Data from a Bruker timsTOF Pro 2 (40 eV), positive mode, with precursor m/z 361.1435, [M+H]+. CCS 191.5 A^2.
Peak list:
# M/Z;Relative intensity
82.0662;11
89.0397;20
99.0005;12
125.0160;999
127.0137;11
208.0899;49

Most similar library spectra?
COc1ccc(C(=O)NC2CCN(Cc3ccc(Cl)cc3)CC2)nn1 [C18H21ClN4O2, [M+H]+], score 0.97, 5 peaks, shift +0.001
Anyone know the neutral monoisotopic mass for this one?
360.1353
Proposed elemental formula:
C18H21ClN4O2
PRECURSOR_FORMULA:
C18H22ClN4O2+
Formula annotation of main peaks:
208.0899 C12H15ClN+, 125.0160 C7H6Cl+
Substructure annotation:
amide, tertiary amine, benzene ring, piperidine, aryl chloride
Deduced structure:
Cn1nc(C(=O)NC2CCN(Cc3ccc(Cl)cc3)CC2)ccc1=O
